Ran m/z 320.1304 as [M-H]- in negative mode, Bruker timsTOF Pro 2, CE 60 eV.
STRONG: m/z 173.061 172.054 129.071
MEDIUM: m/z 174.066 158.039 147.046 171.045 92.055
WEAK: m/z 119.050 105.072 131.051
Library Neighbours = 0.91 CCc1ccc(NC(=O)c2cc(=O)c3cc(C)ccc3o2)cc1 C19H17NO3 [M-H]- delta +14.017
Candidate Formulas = C13H25ClN3O2P (+1.2 ppm), C20H19NO3 (+3.7 ppm), C15H19F4NO2 (+7.7 ppm); 37 CHNOPSFCl formulas within 10 ppm
Formula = C20H19NO3
Name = N-(2,5-dimethylphenyl)-5,7-dimethyl-4-oxo-4H-chromene-2-carboxamide
Smiles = Cc1ccc(C)c(NC(=O)c2cc(=O)c3c(C)cc(C)cc3o2)c1
